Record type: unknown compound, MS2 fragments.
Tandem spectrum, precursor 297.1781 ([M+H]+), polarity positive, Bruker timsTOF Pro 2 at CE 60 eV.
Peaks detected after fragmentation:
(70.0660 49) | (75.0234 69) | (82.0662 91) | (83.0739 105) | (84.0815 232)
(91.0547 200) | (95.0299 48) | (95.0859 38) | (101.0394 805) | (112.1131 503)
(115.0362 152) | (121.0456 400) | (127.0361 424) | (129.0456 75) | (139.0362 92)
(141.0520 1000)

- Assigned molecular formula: C16H22F2N2O
- Putative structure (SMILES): CC(N)C1CCCN(C(=O)CCc2cccc(F)c2F)C1
